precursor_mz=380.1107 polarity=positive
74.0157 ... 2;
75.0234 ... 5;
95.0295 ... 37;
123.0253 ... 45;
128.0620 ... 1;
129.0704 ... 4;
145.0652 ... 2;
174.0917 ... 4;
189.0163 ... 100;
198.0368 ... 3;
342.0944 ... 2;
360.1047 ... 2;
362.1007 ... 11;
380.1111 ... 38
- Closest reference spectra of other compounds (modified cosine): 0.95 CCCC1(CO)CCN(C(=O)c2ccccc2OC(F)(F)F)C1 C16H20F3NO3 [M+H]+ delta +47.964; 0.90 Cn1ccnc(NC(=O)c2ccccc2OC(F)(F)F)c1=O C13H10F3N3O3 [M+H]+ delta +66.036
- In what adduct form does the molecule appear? [M+H]+
- Molecular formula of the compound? C19H16F3NO4
- Compound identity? rac-(3R,4R)-4-phenyl-1-[2-(trifluoromethoxy)benzoyl]pyrrolidine-3-carboxylic acid
- Elucidated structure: O=C(O)C1CN(C(=O)c2ccccc2OC(F)(F)F)CC1c1ccccc1
- Instrument: Bruker timsTOF Pro 2
- Collision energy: stepped 20/40/60 eV
- Collision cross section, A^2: 178.2
